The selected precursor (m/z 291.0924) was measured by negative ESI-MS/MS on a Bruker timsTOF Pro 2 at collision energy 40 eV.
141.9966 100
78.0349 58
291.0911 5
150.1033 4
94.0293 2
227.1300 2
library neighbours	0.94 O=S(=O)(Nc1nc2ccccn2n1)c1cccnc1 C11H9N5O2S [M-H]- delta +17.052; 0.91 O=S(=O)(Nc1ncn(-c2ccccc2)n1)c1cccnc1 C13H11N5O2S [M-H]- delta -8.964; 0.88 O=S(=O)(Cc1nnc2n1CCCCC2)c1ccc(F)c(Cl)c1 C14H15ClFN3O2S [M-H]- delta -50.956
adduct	[M-H]-
formula	C13H16N4O2S
fragments	150.1033 C8H12N3-; 141.9966 C5H4NO2S-; 78.0349 C5H4N-
smiles	O=S(=O)(Nc1cc(C2CCCC2)[nH]n1)c1cccnc1
name	N-(5-cyclopentyl-1H-pyrazol-3-yl)pyridine-3-sulfonamide
